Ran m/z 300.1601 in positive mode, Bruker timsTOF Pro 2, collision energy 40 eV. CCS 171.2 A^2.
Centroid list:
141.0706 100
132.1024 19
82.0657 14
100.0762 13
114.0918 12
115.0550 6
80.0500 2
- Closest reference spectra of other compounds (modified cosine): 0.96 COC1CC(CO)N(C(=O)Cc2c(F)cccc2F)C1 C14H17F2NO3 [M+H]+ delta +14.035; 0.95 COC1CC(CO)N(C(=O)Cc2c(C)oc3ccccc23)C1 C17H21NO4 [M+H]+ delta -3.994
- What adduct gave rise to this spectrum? [M+H]+
- Deduce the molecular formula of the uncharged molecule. C18H21NO3
- Best-matching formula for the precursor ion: C18H22NO3+
- What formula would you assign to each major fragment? 141.0706 C11H9+, 132.1024 C6H14NO2+, 114.0918 C6H12NO+, 100.0762 C5H10NO+, 82.0657 C5H8N+
- Translate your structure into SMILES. COC1CC(CO)N(C(=O)Cc2ccc3ccccc3c2)C1
